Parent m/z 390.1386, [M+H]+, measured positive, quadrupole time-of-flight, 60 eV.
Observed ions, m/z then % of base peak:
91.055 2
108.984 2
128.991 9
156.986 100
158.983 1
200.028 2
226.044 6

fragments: 226.044 C11H10ClFNO+, 156.986 C7H3ClFO+, 128.991 C6H3ClF+
formula: C20H21ClFN3O2
smiles: O=C(CN1CCN(C(=O)c2c(F)cccc2Cl)CC1)NCc1ccccc1
